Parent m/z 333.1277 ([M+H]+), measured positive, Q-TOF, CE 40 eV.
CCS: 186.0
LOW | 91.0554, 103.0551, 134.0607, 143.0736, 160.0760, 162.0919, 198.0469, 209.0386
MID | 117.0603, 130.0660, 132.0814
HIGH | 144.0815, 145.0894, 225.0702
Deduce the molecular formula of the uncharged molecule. C17H20N2O3S. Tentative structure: Cc1ccc(OCCN2CCc3cc(S(N)(=O)=O)ccc32)cc1.
